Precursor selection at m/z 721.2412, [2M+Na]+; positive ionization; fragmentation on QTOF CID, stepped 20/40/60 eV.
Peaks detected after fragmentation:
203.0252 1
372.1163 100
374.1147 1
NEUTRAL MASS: 349.1260
FORMULA: C17H20FN3O2S
SMILES: CC(COc1cccc(F)c1)NC(=O)NC(c1nccs1)C1CC1
